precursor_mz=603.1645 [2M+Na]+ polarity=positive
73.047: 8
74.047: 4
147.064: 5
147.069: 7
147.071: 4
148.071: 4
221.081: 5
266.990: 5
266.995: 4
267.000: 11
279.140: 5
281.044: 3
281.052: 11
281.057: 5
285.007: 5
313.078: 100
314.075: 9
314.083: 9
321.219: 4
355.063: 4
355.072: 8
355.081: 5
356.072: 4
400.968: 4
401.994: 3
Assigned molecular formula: C12H13F3N2O3. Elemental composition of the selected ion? C24H26F6N4NaO6+. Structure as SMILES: C(N)(=O)C1CN(C(=O)c2coc(C)c2)CC1C(F)(F)F. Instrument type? Bruker timsTOF Pro 2. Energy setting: 20/40/60 eV combined. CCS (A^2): 232.5.
